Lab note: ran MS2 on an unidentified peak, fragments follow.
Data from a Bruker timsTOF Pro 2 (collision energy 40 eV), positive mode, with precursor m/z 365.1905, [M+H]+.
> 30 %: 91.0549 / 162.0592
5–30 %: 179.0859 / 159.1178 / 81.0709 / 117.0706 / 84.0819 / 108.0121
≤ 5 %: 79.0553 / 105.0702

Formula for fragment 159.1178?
C12H15+
Name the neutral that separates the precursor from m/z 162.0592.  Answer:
C13H17NO
Neutral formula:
C19H28N2O3S
Rings/DBs:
7
What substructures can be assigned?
amide; sulfonamide; benzene ring; pyrrolidine
Tentative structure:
CS(=O)(=O)N1CCCC1CNC(=O)C1CCC(c2ccccc2)CC1
